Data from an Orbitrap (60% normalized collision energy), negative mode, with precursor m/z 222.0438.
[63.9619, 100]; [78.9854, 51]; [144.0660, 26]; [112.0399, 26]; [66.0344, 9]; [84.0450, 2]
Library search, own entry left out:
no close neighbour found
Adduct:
[M-H]-
Neutral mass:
223.0514
Formulas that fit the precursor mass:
C9H10N3O2P (+0.1 ppm), C10H10ClN3O (-0.7 ppm), C7H13NO5S (-1.6 ppm), C5H7F2N5O3 (-2.8 ppm), C8H14FNOS2 (+4.4 ppm); 6 CHNOPSFCl formulas within 5 ppm
From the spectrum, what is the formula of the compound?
C7H13NO5S
Molecular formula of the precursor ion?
C7H12NO5S-
Key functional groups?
carboxylic acid; methoxy; sulfonamide; pyrrolidine
State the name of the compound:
rac-(2r,4s)-1-methanesulfonyl-4-methoxypyrrolidine-2-carboxylic acid
Suggested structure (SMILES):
COC1CC(C(=O)O)N(S(C)(=O)=O)C1
